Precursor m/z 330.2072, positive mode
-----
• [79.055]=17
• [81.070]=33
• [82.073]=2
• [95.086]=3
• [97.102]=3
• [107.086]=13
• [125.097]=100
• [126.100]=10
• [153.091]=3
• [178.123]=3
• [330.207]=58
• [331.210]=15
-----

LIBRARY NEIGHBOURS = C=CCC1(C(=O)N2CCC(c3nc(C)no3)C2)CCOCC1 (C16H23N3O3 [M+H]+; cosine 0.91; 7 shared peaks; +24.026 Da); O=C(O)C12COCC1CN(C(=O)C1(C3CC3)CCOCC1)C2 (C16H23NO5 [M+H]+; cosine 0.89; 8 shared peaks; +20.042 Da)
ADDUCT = [M+H]+
NEUTRAL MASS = 329.1991
CANDIDATE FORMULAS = C13H27N7OS (+0.4 ppm), C17H28FNO4 (-1.0 ppm), C12H29ClFN5O2 (+1.6 ppm), C20H27NO3 (+2.5 ppm), C10H28FN7O2S (-3.0 ppm); 18 CHNOPSFCl formulas within 10 ppm
FORMULA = C20H27NO3
PRECURSOR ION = C20H28NO3+
FRAGMENTS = 125.097 C8H13O+, 107.086 C8H11+, 97.102 C7H13+, 81.070 C6H9+, 79.055 C6H7+
SMILES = C=CCC1(C(=O)N2CCOC(C)(c3ccccc3)C2)CCOCC1
NAME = 2-methyl-2-phenyl-4-[4-(prop-2-en-1-yl)oxane-4-carbonyl]morpholine
INSTRUMENT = Bruker timsTOF Pro 2
COLLISION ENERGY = 20 eV
CCS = 172.2
